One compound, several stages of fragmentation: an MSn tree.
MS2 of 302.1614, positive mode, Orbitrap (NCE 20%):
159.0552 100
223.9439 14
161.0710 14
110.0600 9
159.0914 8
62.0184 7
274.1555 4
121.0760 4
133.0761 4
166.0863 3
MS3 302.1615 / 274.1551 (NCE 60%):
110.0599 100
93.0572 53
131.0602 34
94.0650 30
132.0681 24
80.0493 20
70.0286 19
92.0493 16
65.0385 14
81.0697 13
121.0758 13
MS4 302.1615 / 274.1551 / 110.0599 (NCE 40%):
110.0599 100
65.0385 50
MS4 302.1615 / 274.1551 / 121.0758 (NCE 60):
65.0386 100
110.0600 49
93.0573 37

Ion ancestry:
C15H20N5O2+, minus N2 gives C15H20N3O2+, minus C9H12N2O gives C6H8NO+
{"adduct": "[M+H]+", "formula": "C15H19N5O2", "smiles": "CC1CCOCCN1C(=O)c1cn(Cc2ccccn2)nn1"}
